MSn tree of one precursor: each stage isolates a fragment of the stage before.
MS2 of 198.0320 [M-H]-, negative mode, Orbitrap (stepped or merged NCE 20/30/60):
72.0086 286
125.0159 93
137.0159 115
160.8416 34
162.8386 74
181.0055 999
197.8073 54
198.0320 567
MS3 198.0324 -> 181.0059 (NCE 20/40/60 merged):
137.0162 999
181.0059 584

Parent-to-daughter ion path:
C9H9ClNO2- -(H3N)-> C9H6ClO2-
- Give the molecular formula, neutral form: C9H10ClNO2
- So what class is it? Amino acids, peptides, and analogues
- Report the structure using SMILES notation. NC(Cc1ccc(Cl)cc1)C(=O)O
- Compound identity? Fenclonine
